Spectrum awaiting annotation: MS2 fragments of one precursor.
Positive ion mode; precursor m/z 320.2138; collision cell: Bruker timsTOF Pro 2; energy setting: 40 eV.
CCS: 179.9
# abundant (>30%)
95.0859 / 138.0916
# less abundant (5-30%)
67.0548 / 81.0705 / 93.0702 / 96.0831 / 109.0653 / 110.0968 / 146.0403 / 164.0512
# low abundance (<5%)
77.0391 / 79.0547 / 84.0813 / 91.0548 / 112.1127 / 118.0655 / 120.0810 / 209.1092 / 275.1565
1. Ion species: [M+H]+
2. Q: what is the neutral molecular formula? C18H26FN3O
3. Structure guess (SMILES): CN(C)C(CNC(=O)N1CCCC12CCC2)c1ccc(F)cc1
